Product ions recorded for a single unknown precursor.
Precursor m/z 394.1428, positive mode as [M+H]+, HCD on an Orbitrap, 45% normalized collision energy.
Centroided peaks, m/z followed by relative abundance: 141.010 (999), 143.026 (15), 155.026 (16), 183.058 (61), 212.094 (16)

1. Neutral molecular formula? C21H20ClN5O
2. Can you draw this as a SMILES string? CC(C)Oc1cc(Cl)ccc1CNc1cc(-c2ccccc2)nc2ncnn12
